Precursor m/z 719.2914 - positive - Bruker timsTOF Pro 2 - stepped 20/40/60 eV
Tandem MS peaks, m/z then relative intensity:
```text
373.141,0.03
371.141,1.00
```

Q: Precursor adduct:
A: [2M+Na]+
Q: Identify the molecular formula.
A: C18H24N2O3S
